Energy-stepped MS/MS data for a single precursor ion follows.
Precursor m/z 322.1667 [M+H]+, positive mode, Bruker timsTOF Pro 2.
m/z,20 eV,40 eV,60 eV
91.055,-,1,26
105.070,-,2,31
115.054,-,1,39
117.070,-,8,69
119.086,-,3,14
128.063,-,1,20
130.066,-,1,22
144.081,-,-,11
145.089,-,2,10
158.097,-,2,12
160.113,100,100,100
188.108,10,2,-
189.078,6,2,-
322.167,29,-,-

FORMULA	C18H19N5O
SMILES	CC(C(=O)Nc1ccnc2ccnn12)N1CCc2ccccc2C1
